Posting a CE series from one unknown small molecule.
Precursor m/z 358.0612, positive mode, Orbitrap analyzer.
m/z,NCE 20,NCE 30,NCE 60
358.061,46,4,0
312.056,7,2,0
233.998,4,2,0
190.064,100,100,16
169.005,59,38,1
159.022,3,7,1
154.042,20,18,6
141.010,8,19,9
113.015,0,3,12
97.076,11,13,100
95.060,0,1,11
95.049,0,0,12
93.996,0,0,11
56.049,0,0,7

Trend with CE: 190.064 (C6H12N3O2S+) dominant early, 97.076 (C5H9N2+) dominant late.
Question: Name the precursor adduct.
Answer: [M+H]+
Question: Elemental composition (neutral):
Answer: C14H16ClN3O4S
Question: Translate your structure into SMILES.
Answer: Cc1cnn(C)c1S(=O)(=O)N(C)C(C(=O)O)c1ccccc1Cl
